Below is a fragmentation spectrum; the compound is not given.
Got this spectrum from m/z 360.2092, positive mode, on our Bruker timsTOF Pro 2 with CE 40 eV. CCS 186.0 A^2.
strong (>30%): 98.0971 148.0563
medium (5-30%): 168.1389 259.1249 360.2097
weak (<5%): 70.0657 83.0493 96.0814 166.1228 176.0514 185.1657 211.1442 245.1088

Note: [M+H]+ assumed; M = 360.2092 - 1.0073 = 359.2019 Da.
Elemental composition C20H26FN3O2 (+2.8 ppm, RDBE 9), picked from 41 formulas within 10 ppm.
Assigned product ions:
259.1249 C15H16FN2O+, loss of C5H11NO
245.1088 C14H14FN2O+, loss of C6H13NO
168.1389 C10H18NO+, loss of C10H9FN2O
148.0563 C9H7FN+, loss of C11H20N2O2
98.0971 C6H12N+, loss of C14H15FN2O2
Putative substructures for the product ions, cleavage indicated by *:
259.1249 *CCC(CC*)NC(=O)Cc1c[nH]c2ccc(F)cc12
168.1389 *C1CCN(CC2CCOC2)CC1
148.0563 *Cc1c[nH]c2ccc(F)cc12
98.0971 *CN1CCC(*)CC1
Annotated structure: 2-(5-fluoro-1H-indol-3-yl)-N-{1-[(oxolan-3-yl)methyl]piperidin-4-yl}acetamide (C20H26FN3O2), O=C(Cc1c[nH]c2ccc(F)cc12)NC1CCN(CC2CCOC2)CC1
